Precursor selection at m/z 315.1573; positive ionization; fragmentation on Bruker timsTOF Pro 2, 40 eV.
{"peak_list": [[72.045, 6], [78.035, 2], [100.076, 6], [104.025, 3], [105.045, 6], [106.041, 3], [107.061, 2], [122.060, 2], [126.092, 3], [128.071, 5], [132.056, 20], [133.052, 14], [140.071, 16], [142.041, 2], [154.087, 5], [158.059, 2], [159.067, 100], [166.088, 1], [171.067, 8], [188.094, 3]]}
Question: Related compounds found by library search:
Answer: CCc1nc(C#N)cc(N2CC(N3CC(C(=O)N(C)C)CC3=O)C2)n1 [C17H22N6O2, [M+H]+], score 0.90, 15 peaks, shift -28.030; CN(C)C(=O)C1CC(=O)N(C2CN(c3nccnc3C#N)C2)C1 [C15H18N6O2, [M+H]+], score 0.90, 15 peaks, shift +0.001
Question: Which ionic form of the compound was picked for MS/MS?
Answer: [M+H]+
Question: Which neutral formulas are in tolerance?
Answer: C15H18N6O2 (+2.9 ppm), C12H22N6O2S (-7.9 ppm), C14H25F3O2S (-8.6 ppm), C17H27ClOS (+9.3 ppm); 42 CHNOPSFCl formulas within 10 ppm
Question: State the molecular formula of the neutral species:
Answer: C15H18N6O2
Question: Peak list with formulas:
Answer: 171.067 C9H7N4+; 159.067 C8H7N4+; 140.071 C7H10NO2+; 133.052 C6H5N4+; 132.056 C7H6N3+
Question: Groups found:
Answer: amide; lactam; nitrile
Question: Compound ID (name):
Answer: 1-[1-(5-cyanopyrazin-2-yl)azetidin-3-yl]-N,N-dimethyl-5-oxopyrrolidine-3-carboxamide
Question: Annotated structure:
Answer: CN(C)C(=O)C1CC(=O)N(C2CN(c3cnc(C#N)cn3)C2)C1
